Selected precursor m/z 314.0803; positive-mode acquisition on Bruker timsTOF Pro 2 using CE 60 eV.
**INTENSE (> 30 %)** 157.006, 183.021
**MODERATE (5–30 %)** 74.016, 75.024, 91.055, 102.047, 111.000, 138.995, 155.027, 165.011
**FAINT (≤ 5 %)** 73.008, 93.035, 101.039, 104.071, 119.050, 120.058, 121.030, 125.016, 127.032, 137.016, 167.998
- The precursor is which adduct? [M+H]+
- Neutral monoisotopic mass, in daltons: 313.0717
- Write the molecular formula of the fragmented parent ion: C14H17ClNO5+
- Main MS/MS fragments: 183.021 C9H8ClO2+, 165.011 C9H6ClO+, 157.006 C7H6ClO2+, 155.027 C8H8ClO+, 138.995 C7H4ClO+, 111.000 C6H4Cl+, 91.055 C7H7+, 75.024 C6H3+
- Fragment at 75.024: C6H3+
- Which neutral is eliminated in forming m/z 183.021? C5H9NO3
- Do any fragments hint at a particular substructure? 91.055 = benzyl/tropylium
- Provide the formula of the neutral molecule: C14H16ClNO5
- Sum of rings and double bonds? 7
- What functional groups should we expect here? carboxylic acid; amide; benzene ring; aryl chloride
- Propose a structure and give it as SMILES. CCN(CC(=O)O)C(=O)Cc1cc(Cl)c2c(c1)OCCO2
